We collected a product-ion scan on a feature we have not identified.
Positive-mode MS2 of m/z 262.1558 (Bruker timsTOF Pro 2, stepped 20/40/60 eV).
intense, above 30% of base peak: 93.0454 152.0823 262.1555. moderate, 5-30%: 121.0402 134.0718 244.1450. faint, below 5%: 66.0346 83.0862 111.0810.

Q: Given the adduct [M+H]+, what is the neutral mass? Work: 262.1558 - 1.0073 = 261.1485 Da.
9 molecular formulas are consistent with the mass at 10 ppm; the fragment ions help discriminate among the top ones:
C7H19N9S +0.4 ppm, 77%
C14H19N3O2 +3.1 ppm, 100%
C12H24NO3P -3.3 ppm, 100%
C13H24ClNO2 -4.0 ppm, 99%
C7H16FN9O +9.0 ppm, 83%
Candidate C14H19N3O2 preferred (+3.1 ppm, RDBE 7); candidates such as C12H24NO3P achieve the same coverage only with more heteroatom kinds.
Can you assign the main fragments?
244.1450 C14H18N3O+, loss of water (H2O)
152.0823 C7H10N3O+, loss of C7H10O
134.0718 C7H8N3+, loss of C7H12O2
121.0402 C6H5N2O+, loss of C8H15NO
111.0810 C7H11O+, loss of C7H9N3O
93.0454 C5H5N2+, loss of C9H15NO2
Rough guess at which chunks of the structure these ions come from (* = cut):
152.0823 *Nc1cccc(C(=O)NC)n1
111.0810 *C(=O)C1CC1CCC
93.0454 *Nc1cccc(*)n1
The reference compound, CCCC1CC1C(=O)Nc1cccc(C(=O)NC)n1, has the formula C14H19N3O2.
